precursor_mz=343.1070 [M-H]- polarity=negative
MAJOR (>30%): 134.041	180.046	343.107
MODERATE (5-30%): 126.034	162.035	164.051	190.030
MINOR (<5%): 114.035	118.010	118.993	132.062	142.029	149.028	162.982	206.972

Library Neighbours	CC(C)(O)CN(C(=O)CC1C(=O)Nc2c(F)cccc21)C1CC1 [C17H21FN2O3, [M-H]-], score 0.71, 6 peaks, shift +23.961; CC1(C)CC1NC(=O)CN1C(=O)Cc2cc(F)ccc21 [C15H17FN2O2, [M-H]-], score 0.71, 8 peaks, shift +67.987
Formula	C16H16F4N2O2
Groups	amide; lactam; benzene ring; piperidine; trifluoromethyl; aryl fluoride
Smiles	FC(F)(F)C1CCCN(C(=O)CC2C(=O)Nc3ccc(F)cc32)C1
Instrument	Orbitrap ID-X
Collision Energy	merged NCE 20/45/60
